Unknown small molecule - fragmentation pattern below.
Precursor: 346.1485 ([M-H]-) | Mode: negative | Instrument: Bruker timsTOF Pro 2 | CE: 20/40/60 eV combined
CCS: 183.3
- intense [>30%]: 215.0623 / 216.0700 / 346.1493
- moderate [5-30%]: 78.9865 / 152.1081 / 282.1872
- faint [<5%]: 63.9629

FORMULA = C19H25NO3S
SMILES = O=C(CS(=O)(=O)C1CCCc2ccccc21)NC(C1CC1)C1CC1
